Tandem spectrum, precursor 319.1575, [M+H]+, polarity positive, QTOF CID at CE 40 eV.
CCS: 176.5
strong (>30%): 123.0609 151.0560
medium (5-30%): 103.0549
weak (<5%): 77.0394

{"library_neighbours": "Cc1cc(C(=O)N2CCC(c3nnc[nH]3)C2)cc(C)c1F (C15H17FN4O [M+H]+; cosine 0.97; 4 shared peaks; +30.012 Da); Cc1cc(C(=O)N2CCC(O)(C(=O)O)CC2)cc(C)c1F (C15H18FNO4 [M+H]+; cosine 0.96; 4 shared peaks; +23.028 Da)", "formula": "C16H19FN4O2", "groups": "amide, benzene ring, piperidine, aryl fluoride", "smiles": "Cc1cc(C(=O)N2CCC(c3nnc(N)o3)CC2)cc(C)c1F"}
